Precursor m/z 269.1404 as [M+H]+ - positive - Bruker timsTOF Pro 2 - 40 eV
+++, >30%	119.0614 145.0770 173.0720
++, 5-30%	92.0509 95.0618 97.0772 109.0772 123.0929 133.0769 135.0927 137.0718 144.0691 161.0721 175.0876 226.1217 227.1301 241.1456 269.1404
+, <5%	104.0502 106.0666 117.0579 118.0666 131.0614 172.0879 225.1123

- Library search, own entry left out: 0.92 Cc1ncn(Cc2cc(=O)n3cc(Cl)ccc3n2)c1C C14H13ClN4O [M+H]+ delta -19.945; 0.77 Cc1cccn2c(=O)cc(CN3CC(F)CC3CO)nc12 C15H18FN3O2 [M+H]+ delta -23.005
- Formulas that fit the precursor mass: C15H16N4O (+2.7 ppm), C14H21ClN2O (-4.2 ppm), C11H24O5S (-4.9 ppm), C10H16F4N4 (+7.5 ppm), C12H20N4OS (-9.9 ppm); 18 CHNOPSFCl formulas within 10 ppm
- Molecular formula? C15H16N4O
- Can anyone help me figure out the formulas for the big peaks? 173.0720 C10H9N2O+; 145.0770 C9H9N2+; 119.0614 C7H7N2+; 109.0772 C6H9N2+; 92.0509 C6H6N+
- Product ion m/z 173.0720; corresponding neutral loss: C5H8N2
- Which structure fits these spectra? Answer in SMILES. Cc1ncn(Cc2cc(=O)n3cccc(C)c3n2)c1C
